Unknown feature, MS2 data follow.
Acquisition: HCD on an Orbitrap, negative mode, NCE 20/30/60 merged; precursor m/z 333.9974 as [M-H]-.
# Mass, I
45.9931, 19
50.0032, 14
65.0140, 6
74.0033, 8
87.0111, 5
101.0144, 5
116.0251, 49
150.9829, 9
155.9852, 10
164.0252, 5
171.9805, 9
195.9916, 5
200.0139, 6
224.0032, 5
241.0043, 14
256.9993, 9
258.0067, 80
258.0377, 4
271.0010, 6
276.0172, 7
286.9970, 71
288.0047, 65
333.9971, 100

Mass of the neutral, [M-H]- basis: 333.9974 + 1.0073 = 335.0047 Da
Got 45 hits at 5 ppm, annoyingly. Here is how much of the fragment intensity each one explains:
C8H4F3N7O3S -0.5 ppm, 95%
C9H8F2N5O3PS -2.0 ppm, 97%
C11H6N5O6P -2.7 ppm, 96%
C12H6ClN5O5 -3.2 ppm, 96%
C9H8F2N5O3PS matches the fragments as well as C12H6ClN5O5; still, the formula is C12H6ClN5O5 (-3.2 ppm, RDBE 12).
The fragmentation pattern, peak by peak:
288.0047 C12H5ClN4O3-, loss of a nitro radical (NO2)
286.9970 C12H4ClN4O3-, loss of HNO2
258.0067 C12H5ClN3O2-, loss of N2O3
116.0251 C6H2N3-, loss of C6H3ClN2O5
45.9931 NO2-, loss of C12H5ClN4O3
What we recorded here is HIF-2alpha-IN-3, with formula C12H6ClN5O5 and SMILES O=[N+]([O-])c1cc(Nc2ccc3nonc3c2[N+](=O)[O-])ccc1Cl.
